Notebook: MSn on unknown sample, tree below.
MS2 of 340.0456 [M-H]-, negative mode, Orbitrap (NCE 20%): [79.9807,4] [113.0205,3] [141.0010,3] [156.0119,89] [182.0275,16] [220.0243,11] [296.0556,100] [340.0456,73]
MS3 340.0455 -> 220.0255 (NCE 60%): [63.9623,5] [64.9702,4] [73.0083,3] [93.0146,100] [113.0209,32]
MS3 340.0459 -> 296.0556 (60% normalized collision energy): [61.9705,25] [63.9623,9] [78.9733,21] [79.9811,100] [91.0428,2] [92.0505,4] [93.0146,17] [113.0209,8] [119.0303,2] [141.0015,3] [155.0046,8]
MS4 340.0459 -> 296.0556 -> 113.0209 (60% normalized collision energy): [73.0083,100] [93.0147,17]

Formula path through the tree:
C15H12F2NO4S- -(C7H4O2)-> C8H8F2NO2S-
C15H12F2NO4S- -(CO2)-> C14H12F2NO2S- -(C8H9NO2S)-> C6H3F2-
{"formula": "C15H13F2NO4S", "smiles": "CC(NS(=O)(=O)c1cccc(C(=O)O)c1)c1cc(F)ccc1F"}
